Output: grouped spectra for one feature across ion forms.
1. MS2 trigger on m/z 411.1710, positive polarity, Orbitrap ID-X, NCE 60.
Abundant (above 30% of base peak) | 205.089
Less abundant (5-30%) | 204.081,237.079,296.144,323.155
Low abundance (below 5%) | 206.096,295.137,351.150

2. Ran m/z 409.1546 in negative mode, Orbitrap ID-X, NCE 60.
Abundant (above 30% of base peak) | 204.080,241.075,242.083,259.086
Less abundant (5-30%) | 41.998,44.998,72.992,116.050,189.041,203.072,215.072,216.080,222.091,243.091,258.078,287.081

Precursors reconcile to 410.1637 from 411.1710 as [M+H]+, 410.1619 from 409.1546 as [M-H]-.
formula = C26H22N2O3
fragments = from the [M+H]+ precursor, 351.150 C24H19N2O+, 323.155 C23H19N2+, 206.096 C15H12N+, 205.089 C15H11N+, 204.081 C15H10N+
smiles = COC(=O)C(Cc1ccccc1)NC(=O)c1cc(-c2ccccc2)nc2ccccc12
